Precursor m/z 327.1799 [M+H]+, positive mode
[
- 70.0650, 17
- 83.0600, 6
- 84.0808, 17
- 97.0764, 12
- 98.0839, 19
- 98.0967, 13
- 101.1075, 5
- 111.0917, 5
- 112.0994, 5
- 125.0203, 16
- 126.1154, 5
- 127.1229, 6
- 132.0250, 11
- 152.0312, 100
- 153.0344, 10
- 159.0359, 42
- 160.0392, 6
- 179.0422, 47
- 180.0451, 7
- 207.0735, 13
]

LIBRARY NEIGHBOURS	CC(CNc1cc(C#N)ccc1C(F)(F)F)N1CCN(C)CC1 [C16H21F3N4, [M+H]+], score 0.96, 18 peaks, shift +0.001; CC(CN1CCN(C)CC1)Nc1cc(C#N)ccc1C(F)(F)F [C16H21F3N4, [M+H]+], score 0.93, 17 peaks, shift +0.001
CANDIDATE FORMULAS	C15H28F2O3S (-0.3 ppm), C16H21F3N4 (+2.4 ppm), C21H26OS (+6.7 ppm), C15H31FO2S2 (-7.1 ppm); 30 CHNOPSFCl formulas within 10 ppm
FORMULA	C16H21F3N4
FRAGMENTS	179.0422 C9H5F2N2+; 159.0359 C9H4FN2+; 152.0312 C8H4F2N+; 98.0839 C5H10N2+; 84.0808 C5H10N+
RDBE	7
SMILES	CC(CNc1ccc(C(F)(F)F)c(C#N)c1)N1CCN(C)CC1
INSTRUMENT	Bruker timsTOF Pro 2
COLLISION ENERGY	60 eV
CCS	173.4
